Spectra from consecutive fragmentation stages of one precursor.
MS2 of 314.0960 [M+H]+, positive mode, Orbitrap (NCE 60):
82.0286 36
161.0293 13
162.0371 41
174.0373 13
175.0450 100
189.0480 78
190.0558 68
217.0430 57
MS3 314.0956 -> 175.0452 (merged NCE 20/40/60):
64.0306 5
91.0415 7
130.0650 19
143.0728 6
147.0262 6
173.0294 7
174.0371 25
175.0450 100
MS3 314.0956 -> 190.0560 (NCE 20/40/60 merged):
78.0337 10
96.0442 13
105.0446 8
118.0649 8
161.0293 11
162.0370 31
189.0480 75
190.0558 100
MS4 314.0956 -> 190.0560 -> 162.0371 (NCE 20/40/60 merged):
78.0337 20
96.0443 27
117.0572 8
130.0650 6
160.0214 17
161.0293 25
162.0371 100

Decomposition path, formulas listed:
C16H16N3O2S+ -(C6H7N2O2)-> C10H9NS+
C16H16N3O2S+ -(C6H6NO2)-> C10H10N2S+ -(CH2N)-> C9H8NS+
1. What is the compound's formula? C16H15N3O2S
2. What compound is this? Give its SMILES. Cc1noc(C)c1C(=O)NCc1ccnc(-c2cccs2)c1
